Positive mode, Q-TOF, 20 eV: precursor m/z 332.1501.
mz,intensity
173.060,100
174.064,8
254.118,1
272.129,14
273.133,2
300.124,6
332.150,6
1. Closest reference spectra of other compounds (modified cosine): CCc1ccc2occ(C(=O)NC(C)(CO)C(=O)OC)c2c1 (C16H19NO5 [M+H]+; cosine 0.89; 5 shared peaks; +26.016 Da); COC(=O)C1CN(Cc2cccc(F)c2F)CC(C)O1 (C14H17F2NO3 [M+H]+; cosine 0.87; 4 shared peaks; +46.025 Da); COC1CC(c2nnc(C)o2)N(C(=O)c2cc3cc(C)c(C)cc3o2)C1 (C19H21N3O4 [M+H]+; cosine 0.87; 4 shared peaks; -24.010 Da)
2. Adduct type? [M+H]+
3. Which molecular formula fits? C18H21NO5
4. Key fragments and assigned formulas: 300.124 C17H18NO4+; 272.129 C16H18NO3+; 173.060 C11H9O2+
5. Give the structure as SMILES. CCc1ccc2occ(C(=O)NC3(C(=O)OC)CCOCC3)c2c1
